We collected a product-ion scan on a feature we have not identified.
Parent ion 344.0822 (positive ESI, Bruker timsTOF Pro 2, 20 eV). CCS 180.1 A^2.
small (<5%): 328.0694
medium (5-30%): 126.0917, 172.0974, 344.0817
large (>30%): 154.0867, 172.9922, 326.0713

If [M+H]+ is correct, the neutral compound is 344.0822 - 1.0073 = 343.0749 Da.
Formula: C16H19Cl2NO3, +2.1 ppm, RDBE 7 (one of 92 candidates at 10 ppm).
Peak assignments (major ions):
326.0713 C16H18Cl2NO2+, loss of water (H2O)
172.9922 C8H7Cl2+, loss of C8H13NO3
172.0974 C8H14NO3+, loss of C8H6Cl2
154.0867 C8H12NO2+, loss of C8H8Cl2O
126.0917 C7H12NO+, loss of C9H8Cl2O2
Substructure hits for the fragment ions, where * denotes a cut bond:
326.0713 *C(=O)C1CCC(C(=O)N(C)C(C)c2ccc(Cl)c(Cl)c2)C1
172.9922 *C(C)c1ccc(Cl)c(Cl)c1
172.0974 *N(C)C(=O)C1CCC(C(=O)O)C1
154.0867 *C(=O)C1CCC(C(=O)N(*)C)C1
The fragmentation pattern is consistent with CC(c1ccc(Cl)c(Cl)c1)N(C)C(=O)C1CCC(C(=O)O)C1, formula C16H19Cl2NO3.
